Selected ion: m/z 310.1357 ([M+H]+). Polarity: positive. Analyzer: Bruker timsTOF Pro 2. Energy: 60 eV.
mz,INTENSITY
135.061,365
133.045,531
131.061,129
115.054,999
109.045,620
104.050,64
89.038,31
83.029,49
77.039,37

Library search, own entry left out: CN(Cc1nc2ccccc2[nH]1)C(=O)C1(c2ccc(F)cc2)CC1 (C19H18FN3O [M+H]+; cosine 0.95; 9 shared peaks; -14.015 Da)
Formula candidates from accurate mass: C20H20ClN (0.0 ppm), C18H16FN3O (+2.2 ppm), C12H21ClFN3O3 (+9.3 ppm); 33 CHNOPSFCl formulas within 10 ppm
Give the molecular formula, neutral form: C18H16FN3O
Peak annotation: 135.061 C9H8F+, 133.045 C9H6F+, 131.061 C8H7N2+, 115.054 C9H7+, 109.045 C7H6F+
Indicative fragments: 109.045 = fluorobenzyl, 77.039 = phenyl
Which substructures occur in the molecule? amide; benzene ring; imidazole; aryl fluoride
Record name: N-[(1H-1,3-benzodiazol-2-yl)methyl]-1-(4-fluorophenyl)cyclopropane-1-carboxamide
Resolved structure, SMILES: O=C(NCc1nc2ccccc2[nH]1)C1(c2ccc(F)cc2)CC1
